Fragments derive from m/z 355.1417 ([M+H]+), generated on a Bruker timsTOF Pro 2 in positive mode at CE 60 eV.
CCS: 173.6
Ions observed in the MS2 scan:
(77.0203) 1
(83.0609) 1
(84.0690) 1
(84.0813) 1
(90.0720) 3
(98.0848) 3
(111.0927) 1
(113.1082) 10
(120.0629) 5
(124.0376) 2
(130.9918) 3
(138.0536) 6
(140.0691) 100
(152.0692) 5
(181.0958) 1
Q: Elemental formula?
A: C13H21F3N4O2S
Q: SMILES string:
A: CC(C)n1cnc(S(=O)(=O)N2CCN(C(C)C(F)(F)F)CC2)c1
